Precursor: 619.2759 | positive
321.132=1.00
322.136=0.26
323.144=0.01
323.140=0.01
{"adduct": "[2M+Na]+", "formula": "C16H18N4O2", "precursor_ion": "C32H36N8NaO4+", "fragments": "321.132 C16H18N4NaO2+", "instrument": "Bruker timsTOF Pro 2", "collision_energy": "40 eV", "ccs": "246.9"}
